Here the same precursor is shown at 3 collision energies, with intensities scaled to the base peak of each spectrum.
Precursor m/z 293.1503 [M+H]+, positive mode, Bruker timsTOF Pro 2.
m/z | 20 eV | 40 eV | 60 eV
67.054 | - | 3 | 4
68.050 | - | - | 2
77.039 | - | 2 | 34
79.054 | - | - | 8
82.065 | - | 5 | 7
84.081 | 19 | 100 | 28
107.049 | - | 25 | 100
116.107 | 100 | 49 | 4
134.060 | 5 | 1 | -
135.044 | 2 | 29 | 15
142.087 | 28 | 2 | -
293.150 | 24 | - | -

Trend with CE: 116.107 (C6H14NO+) dominant early, 107.049 (C7H7O+) dominant late.
MS2 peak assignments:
142.087 C7H12NO2+; 135.044 C8H7O2+; 116.107 C6H14NO+; 107.049 C7H7O+; 84.081 C5H10N+; 77.039 C6H5+
Predicted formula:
C15H20N2O4
What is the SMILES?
COCC1CCN(C(=O)NCc2ccc(C(=O)O)cc2)C1
